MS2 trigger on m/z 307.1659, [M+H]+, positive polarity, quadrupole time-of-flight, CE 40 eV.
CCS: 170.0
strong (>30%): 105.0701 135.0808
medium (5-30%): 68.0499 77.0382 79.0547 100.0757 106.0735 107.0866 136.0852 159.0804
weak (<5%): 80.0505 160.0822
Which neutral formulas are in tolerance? C16H22N2O4 (+2.2 ppm), C17H18N6 (-2.2 ppm), C16H25ClF2O (+7.9 ppm), C13H26N2O4S (-8.8 ppm); 24 CHNOPSFCl formulas within 10 ppm
Formula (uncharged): C16H22N2O4
Give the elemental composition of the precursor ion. C16H23N2O4+
Give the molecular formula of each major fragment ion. 135.0808 C9H11O+, 107.0866 C8H11+, 105.0701 C8H9+, 100.0757 C5H10NO+, 79.0547 C6H7+
Structure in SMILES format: COC1CC(C(N)=O)N(C(=O)COc2cc(C)ccc2C)C1
